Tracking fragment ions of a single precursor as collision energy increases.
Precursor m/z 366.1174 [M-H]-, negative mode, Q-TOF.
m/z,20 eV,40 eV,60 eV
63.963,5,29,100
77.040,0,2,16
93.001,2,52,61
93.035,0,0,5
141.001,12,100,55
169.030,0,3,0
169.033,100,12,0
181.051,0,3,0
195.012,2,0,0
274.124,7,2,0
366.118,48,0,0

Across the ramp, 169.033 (C8H9O2S-) is the base peak at the low end and 63.963 (O2S-) at the high end.
{"fragments": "169.033 C8H9O2S-; 141.001 C6H5O2S-; 93.001 C2H5O2S-; 77.040 C6H5-; 63.963 O2S-", "formula": "C21H21NO3S", "smiles": "c1cccc(S(=O)(=O)CC)c1C(=O)NC(C)c1cccc2ccccc12"}
